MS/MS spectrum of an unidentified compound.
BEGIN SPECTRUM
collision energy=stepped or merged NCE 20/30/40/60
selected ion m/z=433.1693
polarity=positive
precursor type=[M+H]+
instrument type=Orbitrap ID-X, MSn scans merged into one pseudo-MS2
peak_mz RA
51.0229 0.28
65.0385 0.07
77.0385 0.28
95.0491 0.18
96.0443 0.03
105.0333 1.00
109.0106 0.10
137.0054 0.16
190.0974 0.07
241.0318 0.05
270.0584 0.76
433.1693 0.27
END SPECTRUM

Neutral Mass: 432.1620
Precursor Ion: C24H25N4O2S+
Fragments: 270.0584 C15H12NO2S+, 137.0054 C7H5OS+, 105.0333 C7H5O+, 77.0385 C6H5+, 51.0229 C4H3+
Formula: C24H24N4O2S
Smiles: c1cccnc1N1CCN(C(=O)c2cc3c(s2)CCN(C(=O)c2ccccc2)C3)CC1
Name: 1-{5-BENZOYL-4H,5H,6H,7H-THIENO[3,2-C]PYRIDINE-2-CARBONYL}-4-(PYRIDIN-2-YL)PIPERAZINE
